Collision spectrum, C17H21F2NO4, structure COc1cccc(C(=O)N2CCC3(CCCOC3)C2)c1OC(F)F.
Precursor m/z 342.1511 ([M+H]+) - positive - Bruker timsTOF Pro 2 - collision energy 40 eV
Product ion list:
79.055	4
81.071	6	C6H9+
95.086	4	C7H11+
111.081	27	C7H11O+
123.081	5	C8H11O+
129.072	4	C7H10FO+
135.081	7	C9H11O+
151.039	7	C8H7O3+
152.107	63	C9H14NO+
172.114	100
183.046	9	C9H8FO3+
322.146	10	C17H21FNO4+
